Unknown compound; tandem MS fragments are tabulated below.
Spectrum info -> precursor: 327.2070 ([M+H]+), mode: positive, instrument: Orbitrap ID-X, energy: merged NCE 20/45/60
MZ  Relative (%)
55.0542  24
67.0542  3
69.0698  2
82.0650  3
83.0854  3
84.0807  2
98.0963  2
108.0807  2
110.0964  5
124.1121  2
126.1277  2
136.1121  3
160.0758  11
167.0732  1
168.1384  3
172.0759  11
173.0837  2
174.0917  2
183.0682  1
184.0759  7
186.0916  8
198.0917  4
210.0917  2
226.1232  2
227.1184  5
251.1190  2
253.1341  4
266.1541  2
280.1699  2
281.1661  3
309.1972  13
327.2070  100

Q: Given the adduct [M+H]+, what is the neutral mass? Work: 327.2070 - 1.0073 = 326.1997 Da.
Q: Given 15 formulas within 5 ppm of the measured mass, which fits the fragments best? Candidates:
C11H28FN6O2P +0.6 ppm, 77%
C20H26N2O2 +0.9 ppm, 99%
C10H24F2N8O2 +2.1 ppm, 85%
C12H30N4O4S +2.9 ppm, 54%
C15H27ClN6 +3.5 ppm, 86%
The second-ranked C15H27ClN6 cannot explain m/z 309.1972, whereas C20H26N2O2 assigns it as C20H25N2O+.
Looks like C20H26N2O2 is the answer: fragments fit, +0.9 ppm, RDBE 9.
Key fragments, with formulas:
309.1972 C20H25N2O+, loss of water (H2O)
186.0916 C12H12NO+, loss of C8H15NO
172.0759 C11H10NO+, loss of C9H17NO
160.0758 C10H10NO+, loss of C10H17NO
55.0542 C4H7+, loss of C16H20N2O2
Assigned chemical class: Alkaloids and derivatives / Cinchona alkaloids
The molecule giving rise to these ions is CCC1CN2CCC1CC2C(O)c1ccnc2ccc(OC)cc12 (C20H26N2O2).
